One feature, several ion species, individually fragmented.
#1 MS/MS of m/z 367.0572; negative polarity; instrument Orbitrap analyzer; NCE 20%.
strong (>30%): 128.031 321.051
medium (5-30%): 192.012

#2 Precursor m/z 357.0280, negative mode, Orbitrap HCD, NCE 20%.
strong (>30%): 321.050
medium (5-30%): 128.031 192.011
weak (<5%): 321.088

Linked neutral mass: 322.0590 from 367.0572 as [M+HCOO]-, 322.0586 from 357.0280 as [M+Cl]-
Question: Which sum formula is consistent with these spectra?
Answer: C15H12F2N2O2S
Question: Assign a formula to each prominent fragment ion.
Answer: from the [M+Cl]- precursor, 321.050 C15H11F2N2O2S-
Question: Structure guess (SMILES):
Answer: Fc1cc(F)cc(NC(=S)NCc2ccc3c(c2)OCO3)c1
Question: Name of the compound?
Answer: N-(1,3-benzodioxol-5-ylmethyl)-N'-(3,5-difluorophenyl)thiourea
